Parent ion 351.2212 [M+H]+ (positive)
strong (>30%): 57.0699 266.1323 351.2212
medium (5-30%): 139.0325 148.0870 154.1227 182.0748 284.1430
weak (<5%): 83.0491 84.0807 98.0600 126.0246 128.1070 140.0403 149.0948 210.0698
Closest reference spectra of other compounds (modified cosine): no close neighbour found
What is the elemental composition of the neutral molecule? C18H30N4OS
Annotated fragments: 266.1323 C13H20N3OS+; 182.0748 C8H12N3S+; 154.1227 C9H16NO+; 139.0325 C6H7N2S+; 57.0699 C4H9+
Identified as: 2,2-DIMETHYL-1-(4-{4-[(PIPERIDIN-1-YL)METHYL]-1,3-THIAZOL-2-YL}PIPERAZIN-1-YL)PROPAN-1-ONE
Structure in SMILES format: c1sc(N2CCN(C(=O)C(C)(C)C)CC2)nc1CN1CCCCC1
Instrument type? Orbitrap ID-X
Collision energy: NCE 20/45/60 merged
